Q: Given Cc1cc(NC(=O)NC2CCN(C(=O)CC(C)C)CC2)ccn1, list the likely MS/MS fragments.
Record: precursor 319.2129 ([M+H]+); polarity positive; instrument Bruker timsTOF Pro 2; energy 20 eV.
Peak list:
strong (>30%): 135.0558 [C7H7N2O+]
medium (5-30%): 109.0764 [C6H9N2+] 185.1655 [C10H21N2O+] 319.2136 [C17H27N4O2+]
CCS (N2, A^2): 182.7
